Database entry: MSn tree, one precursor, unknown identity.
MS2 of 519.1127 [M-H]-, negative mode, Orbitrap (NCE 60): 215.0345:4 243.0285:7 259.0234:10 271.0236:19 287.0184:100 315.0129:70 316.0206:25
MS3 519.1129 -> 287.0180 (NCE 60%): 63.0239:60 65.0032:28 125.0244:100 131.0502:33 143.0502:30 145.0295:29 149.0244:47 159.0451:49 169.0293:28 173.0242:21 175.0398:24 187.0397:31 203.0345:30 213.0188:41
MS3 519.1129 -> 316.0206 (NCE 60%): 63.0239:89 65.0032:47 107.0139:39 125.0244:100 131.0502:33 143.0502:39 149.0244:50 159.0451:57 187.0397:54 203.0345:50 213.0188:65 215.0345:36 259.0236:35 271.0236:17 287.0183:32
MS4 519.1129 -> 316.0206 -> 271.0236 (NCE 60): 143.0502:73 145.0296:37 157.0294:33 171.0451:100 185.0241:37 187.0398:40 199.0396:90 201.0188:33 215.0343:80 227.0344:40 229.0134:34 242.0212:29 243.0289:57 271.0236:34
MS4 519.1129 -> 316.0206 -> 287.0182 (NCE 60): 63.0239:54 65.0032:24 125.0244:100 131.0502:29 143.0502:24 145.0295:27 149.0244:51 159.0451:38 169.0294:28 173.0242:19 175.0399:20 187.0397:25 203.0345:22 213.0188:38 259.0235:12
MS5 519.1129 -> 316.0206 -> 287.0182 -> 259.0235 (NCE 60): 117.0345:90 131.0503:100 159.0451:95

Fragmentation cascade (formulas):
C24H23O13- -(C10H16O6)-> C14H7O7-
C24H23O13- -(C9H15O5)-> C15H8O8- -(CHO2)-> C14H7O6-
C24H23O13- -(C9H15O5)-> C15H8O8- -(CHO)-> C14H7O7- -(CO)-> C13H7O6-
- Elemental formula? C24H24O13
- Assign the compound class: Flavonoids / Flavonoid glycosides
- Natural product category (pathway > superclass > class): Shikimates and Phenylpropanoids; Flavonoids
- Can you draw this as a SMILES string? C(C)(=O)OC1C(C)OC(Oc2c(-c3cc(O)c(OC)c(O)c3)oc3cc(O)cc(O)c3c2=O)C(O)C1O
